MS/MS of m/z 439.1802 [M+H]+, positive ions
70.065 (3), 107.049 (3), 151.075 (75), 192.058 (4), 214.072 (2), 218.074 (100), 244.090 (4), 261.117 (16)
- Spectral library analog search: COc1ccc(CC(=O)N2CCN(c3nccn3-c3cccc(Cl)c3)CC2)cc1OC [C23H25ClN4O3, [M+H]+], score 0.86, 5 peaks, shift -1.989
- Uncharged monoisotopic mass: 438.1726
- Composition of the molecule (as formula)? C23H26N4O3S
- Structure, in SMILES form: n1cc(-c2nc(C)cs2)ccc1N1CCN(C(=O)Cc2ccc(OC)c(OC)c2)CC1
- Exam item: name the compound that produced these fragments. 2-(3,4-DIMETHOXYPHENYL)-1-{4-[5-(4-METHYL-1,3-THIAZOL-2-YL)PYRIDIN-2-YL]PIPERAZIN-1-YL}ETHAN-1-ONE
- MS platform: Orbitrap ID-X
- CE: NCE 60
